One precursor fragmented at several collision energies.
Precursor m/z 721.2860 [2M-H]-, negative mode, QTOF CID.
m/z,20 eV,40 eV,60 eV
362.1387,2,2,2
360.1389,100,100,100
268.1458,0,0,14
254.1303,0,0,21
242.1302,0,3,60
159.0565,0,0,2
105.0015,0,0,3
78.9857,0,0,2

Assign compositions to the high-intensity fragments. 360.1389 C18H22N3O3S-; 268.1458 C16H18N3O-; 254.1303 C15H16N3O-; 242.1302 C14H16N3O-
Formula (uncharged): C18H23N3O3S
SMILES: O=C(c1cc2ccccc2[nH]1)N1CCC(N2CCS(=O)(=O)CC2)CC1
